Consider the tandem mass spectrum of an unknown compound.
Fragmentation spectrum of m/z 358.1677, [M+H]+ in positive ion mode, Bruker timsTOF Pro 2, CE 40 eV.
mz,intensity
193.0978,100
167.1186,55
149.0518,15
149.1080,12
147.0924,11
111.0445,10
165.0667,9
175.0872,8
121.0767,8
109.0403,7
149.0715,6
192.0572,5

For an [M+H]+ ion, the uncharged species has mass 358.1677 - 1.0073 = 357.1604 Da.
Taking C18H20FN5O2 from the 52 candidates at 10 ppm (+0.9 ppm error, RDBE 11).
Formulas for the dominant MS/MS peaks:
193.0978 C10H13N2O2+, loss of C8H8FN3
192.0572 C9H7FN3O+, loss of C9H14N2O
165.0667 C8H9N2O2+, loss of C10H12FN3
149.0715 C8H9N2O+, loss of C10H12FN3O
149.0518 C8H6FN2+, loss of C10H15N3O2
111.0445 C6H7O2+, loss of C12H14FN5
Fragment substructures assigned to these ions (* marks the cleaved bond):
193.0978 *C(=O)C1CCCOC1c1nccn1C
192.0572 *C(=O)NCc1nc2cc(F)ccc2[nH]1
149.0715 *C1CCCOC1c1nccn1*
149.0518 *Cc1nc2cc(F)ccc2[nH]1
So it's Cn1ccnc1C1OCCCC1C(=O)NCc1nc2cc(F)ccc2[nH]1, which fits C18H20FN5O2.
